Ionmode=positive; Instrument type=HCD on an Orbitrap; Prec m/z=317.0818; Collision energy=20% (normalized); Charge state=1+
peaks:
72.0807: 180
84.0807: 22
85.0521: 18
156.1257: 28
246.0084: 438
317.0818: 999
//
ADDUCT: [M+H]+
FORMULA: C14H18Cl2N2O2
SMILES: O=C(COc1ccc(Cl)cc1Cl)NCCN1CCCC1
NAME: 2-(2,4-dichlorophenoxy)-N-[2-(1-pyrrolidinyl)ethyl]acetamide
